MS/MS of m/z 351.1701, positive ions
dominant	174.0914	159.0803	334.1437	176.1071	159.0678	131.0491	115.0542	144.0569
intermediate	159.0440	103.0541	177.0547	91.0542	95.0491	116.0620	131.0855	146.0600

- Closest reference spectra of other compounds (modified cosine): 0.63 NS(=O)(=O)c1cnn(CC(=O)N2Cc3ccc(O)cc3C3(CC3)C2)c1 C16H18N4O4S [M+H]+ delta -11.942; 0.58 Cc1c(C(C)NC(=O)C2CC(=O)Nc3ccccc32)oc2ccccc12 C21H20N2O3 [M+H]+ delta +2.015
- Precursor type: [M+H]+
- Possible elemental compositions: C21H22N2O3 (-0.6 ppm), C17H26F3O2P (+1.6 ppm), C15H23N6O2P (+2.3 ppm); 27 CHNOPSFCl formulas within 5 ppm
- Molecular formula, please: C21H22N2O3
- Major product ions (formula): 334.1437 C21H20NO3+; 176.1071 C11H14NO+; 174.0914 C11H12NO+; 159.0803 C11H11O+; 159.0678 C10H9NO+
- Structurally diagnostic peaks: 91.0542 = benzyl/tropylium
- Annotation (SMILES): C(N)(=O)c1ccccc1CCC(=O)N1Cc2ccc(O)cc2C2(CC2)C1
- Which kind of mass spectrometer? Orbitrap ID-X, MSn scans merged into one pseudo-MS2
- CE: merged NCE 20/30/40/60
